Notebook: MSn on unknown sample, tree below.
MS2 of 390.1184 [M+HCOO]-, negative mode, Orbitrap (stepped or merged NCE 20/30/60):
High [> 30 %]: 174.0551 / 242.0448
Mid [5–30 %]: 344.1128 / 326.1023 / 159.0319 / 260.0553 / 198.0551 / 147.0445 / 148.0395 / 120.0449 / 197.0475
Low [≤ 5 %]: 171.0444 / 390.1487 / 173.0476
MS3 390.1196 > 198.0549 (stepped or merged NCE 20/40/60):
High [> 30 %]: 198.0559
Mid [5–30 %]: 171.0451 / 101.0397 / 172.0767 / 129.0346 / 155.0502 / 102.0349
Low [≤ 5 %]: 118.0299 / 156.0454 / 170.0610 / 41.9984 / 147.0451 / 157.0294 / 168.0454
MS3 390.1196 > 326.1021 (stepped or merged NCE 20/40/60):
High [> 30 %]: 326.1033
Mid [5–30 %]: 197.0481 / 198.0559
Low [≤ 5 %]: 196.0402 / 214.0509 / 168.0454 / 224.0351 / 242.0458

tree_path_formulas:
C19H20NO8- -(C7H12O6)-> C12H8NO2-
C19H20NO8- -(CH4O3)-> C18H16NO5-
Neutral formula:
C18H19NO6
Resolved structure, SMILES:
CC1=C(C(=O)OCC2CCCO2)C2(O)C(=O)c3ccccc3C2(O)N1
